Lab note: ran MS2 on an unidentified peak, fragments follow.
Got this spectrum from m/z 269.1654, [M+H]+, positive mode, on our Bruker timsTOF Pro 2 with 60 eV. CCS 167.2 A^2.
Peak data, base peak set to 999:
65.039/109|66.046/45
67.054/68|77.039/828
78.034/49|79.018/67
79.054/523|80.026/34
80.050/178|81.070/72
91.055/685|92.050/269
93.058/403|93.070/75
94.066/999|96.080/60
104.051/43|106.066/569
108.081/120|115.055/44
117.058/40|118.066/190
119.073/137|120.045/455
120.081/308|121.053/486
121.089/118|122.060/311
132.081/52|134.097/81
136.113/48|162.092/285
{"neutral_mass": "268.1576", "formula": "C17H20N2O", "groups": "amide; benzene ring", "smiles": "Cc1ccc(NC(=O)c2cc(C)n(C3CC3)c2C)cc1"}
